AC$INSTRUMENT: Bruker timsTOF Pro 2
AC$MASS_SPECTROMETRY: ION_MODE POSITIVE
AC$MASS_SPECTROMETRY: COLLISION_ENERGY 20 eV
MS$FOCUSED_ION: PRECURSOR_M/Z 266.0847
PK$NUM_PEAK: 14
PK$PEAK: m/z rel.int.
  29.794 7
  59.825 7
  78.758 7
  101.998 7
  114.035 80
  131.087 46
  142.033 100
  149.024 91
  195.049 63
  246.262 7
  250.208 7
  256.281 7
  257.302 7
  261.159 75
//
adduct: [M+H-H2O]+
neutral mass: 283.0878
candidate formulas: C13H17NO4S (+0.6 ppm), C12H15FN3O2P (-2.1 ppm), C17H9N5 (+7.7 ppm), C12H20Cl2FNO (-9.2 ppm); 28 CHNOPSFCl formulas within 10 ppm
formula: C13H17NO4S
smiles: OC(=O)CCNS(=O)(=O)c1ccc2c(c1)CCCC2
name: 3-(5,6,7,8-tetrahydronaphthalene-2-sulfonamido)propanoic acid
